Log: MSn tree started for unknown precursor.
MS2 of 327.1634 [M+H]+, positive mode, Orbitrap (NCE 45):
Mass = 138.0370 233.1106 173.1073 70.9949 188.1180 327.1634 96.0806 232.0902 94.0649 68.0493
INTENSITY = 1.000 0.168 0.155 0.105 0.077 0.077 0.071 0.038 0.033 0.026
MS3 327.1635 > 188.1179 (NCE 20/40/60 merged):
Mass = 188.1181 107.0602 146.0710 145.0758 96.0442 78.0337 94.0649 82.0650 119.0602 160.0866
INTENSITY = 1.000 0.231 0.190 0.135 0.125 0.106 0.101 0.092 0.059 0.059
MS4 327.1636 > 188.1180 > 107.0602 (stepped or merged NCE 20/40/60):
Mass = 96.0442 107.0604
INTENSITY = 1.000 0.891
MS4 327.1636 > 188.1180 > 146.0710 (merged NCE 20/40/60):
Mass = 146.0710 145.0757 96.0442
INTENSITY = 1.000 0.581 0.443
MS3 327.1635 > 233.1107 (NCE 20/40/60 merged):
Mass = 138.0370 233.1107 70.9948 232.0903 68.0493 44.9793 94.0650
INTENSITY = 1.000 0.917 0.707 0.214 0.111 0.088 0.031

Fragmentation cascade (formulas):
C18H23N4S+ -(C7H9NS)-> C11H14N3+ -(C5H7N)-> C6H7N2+
C18H23N4S+ -(C7H9NS)-> C11H14N3+ -(C3H6)-> C8H8N3+
C18H23N4S+ -(C5H6N2)-> C13H17N2S+
- Molecular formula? C18H22N4S
- What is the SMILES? c1ccc(N2CC3CCN(Cc4csc(C5CC5)n4)C3C2)nc1
